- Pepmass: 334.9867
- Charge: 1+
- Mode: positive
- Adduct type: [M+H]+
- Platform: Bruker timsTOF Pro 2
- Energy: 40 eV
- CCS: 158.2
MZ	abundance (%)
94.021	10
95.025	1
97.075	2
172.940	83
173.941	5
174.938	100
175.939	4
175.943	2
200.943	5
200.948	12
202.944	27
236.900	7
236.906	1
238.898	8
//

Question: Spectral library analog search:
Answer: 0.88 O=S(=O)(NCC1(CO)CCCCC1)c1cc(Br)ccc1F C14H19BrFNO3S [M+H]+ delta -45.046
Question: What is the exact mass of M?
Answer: 333.9787
Question: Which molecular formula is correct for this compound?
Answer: C11H12BrFN2O2S
Question: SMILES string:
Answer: CC(CC#N)N(C)S(=O)(=O)c1ccc(F)c(Br)c1
